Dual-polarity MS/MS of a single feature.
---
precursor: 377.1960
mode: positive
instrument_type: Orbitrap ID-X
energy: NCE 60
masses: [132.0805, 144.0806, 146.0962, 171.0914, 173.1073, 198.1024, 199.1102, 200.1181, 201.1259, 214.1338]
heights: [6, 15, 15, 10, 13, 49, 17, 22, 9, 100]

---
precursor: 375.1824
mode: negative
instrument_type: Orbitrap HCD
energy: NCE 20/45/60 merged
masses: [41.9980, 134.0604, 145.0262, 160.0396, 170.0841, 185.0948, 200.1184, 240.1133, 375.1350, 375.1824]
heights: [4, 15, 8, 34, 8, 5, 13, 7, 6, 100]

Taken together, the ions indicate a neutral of 376.1887 from 377.1960 as [M+H]+, 376.1897 from 375.1824 as [M-H]-.
{"formula": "C22H24N4O2", "fragments": "from the [M+H]+ precursor, 214.1338 C13H16N3+, 200.1181 C12H14N3+, 199.1102 C12H13N3+, 198.1024 C12H12N3+, 173.1073 C11H13N2+", "smiles": "c1cc(C)ccc1-c1cn(CC(=O)Nc2cccc(C(C)=O)c2)nc1N(C)C"}
